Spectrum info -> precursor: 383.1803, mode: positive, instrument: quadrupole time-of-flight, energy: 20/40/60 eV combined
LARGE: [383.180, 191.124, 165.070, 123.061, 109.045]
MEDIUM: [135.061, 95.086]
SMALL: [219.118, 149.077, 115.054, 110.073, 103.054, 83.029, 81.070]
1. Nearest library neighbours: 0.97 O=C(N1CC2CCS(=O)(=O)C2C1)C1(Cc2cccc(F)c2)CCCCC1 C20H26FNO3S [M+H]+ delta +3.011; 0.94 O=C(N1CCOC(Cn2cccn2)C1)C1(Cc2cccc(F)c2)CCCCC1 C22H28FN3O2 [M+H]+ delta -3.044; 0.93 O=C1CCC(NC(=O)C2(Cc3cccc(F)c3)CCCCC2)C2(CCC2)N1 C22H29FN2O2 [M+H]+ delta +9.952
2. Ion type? [M+H]+
3. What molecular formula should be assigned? C19H27FN2O3S
4. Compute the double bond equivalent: 7
5. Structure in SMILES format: CS(=O)(=O)NC1CCN(C(=O)C2(Cc3cccc(F)c3)CCCCC2)C1
